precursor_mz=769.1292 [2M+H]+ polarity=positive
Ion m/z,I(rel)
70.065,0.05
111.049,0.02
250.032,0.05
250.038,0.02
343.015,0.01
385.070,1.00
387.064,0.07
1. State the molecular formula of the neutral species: C16H17FN2O4S2
2. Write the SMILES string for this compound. O=S(=O)(Nc1cccc(F)c1)c1ccc(S(=O)(=O)N2CCCC2)cc1
3. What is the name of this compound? N-(3-fluorophenyl)-4-(pyrrolidine-1-sulfonyl)benzene-1-sulfonamide
4. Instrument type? Bruker timsTOF Pro 2
5. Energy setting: stepped 20/40/60 eV
6. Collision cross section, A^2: 259.1
